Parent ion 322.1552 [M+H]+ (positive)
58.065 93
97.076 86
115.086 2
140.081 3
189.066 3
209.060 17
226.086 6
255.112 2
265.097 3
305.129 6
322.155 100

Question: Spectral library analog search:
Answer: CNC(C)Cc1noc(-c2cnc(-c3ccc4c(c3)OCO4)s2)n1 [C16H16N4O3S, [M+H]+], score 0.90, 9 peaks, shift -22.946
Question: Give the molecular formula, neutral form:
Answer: C19H19N3O2
Question: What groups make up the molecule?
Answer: secondary amine; benzene ring; furan
Question: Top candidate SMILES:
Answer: CNC(C)Cc1noc(-c2oc3c(ccc4ccccc43)c2C)n1
Question: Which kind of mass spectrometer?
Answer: Orbitrap ID-X
Question: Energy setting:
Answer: 20% (normalized)
